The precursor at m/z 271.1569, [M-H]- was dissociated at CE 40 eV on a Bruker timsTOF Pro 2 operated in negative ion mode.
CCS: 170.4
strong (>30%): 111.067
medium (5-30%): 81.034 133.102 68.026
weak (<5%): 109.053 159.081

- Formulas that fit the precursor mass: C15H20N4O (+1.7 ppm), C12H21FN4O2 (-2.5 ppm), C14H25ClN2O (-5.0 ppm), C10H20F4N4 (+6.5 ppm), C9H22F2N4O3 (-6.7 ppm); 10 CHNOPSFCl formulas within 10 ppm
- Which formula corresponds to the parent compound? C15H20N4O
- Determine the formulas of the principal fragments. 133.102 C10H13-; 111.067 C4H7N4-; 68.026 C2H2N3-
- Compound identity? N-methyl-N-[(4H-1,2,4-triazol-3-yl)methyl]-2-(2,4,6-trimethylphenyl)acetamide
- What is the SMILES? c1(CC(=O)N(C)Cc2nnc[nH]2)c(C)cc(C)cc1C
